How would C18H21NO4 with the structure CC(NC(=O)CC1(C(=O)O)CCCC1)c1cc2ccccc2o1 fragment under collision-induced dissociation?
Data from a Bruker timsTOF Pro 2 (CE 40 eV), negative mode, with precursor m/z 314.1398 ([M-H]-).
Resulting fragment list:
strong (>30%): 152.0714 160.0765 117.0349 119.0506
medium (5-30%): 296.1285 190.0870 143.0498 122.0248
weak (<5%): 151.0638 126.0926 109.0652 270.1492 144.0444 187.0628 107.0491
CCS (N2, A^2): 180.2
